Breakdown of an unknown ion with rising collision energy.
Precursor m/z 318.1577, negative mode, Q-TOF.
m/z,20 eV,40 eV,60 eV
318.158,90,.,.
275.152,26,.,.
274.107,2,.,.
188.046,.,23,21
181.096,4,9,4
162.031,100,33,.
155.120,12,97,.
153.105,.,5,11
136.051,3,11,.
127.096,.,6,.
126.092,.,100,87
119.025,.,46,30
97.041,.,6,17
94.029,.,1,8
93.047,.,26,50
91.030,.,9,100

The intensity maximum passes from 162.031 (C7H4N3O2-) at low energy to 91.030 (C5H3N2-) at high energy.
ADDUCT	[M-H]-
FRAGMENTS	275.152 C14H19N4O2-; 188.046 C9H6N3O2-; 162.031 C7H4N3O2-; 155.120 C8H15N2O-; 136.051 C6H6N3O-; 126.092 C7H12NO-; 119.025 C6H3N2O-; 97.041 C4H5N2O-
FORMULA	C15H21N5O3
SMILES	CC(C)CC1C(=O)NCCN1C(=O)Nc1cccc(C(N)=O)n1
